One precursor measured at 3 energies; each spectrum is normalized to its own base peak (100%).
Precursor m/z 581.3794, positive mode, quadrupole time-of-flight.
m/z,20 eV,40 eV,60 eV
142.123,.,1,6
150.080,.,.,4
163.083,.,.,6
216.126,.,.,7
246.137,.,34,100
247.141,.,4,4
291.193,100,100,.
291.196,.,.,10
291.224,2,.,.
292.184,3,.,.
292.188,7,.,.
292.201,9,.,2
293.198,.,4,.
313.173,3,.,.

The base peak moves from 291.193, C14H23N6O+, at the lowest energy to 246.137, C12H16N5O+, at the highest.
Question: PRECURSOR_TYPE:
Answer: [2M+H]+
Question: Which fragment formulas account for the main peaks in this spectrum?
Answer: 291.193 C14H23N6O+, 246.137 C12H16N5O+
Question: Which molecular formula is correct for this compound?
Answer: C14H22N6O
Question: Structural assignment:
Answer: Cc1nnc2ccc(NCC3(N(C)C)CCOCC3)nn12
